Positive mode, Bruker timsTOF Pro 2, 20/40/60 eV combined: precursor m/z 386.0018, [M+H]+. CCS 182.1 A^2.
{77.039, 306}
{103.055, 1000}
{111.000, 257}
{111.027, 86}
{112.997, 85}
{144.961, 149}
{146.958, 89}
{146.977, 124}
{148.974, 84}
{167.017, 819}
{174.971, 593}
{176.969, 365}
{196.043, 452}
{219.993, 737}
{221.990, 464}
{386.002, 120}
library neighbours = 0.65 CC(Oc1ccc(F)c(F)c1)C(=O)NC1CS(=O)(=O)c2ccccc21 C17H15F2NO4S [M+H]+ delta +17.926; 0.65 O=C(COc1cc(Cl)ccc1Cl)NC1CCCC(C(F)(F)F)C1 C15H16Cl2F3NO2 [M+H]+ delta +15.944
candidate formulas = C16H13Cl2NO4S (+0.8 ppm), C14H6ClF6NO3 (+1.3 ppm), C10H13FN3O6PS2 (-5.8 ppm), C14H12Cl2F3NO2S (+7.1 ppm); 172 CHNOPSFCl formulas within 10 ppm
formula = C16H13Cl2NO4S
rdbe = 10
smiles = c12ccccc1S(=O)(=O)CC2NC(=O)COc1ccc(Cl)cc1Cl
name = 2-(2,4-dichlorophenoxy)-N-(1,1-dioxo-2,3-dihydro-1lambda6-benzothiophen-3-yl)acetamide
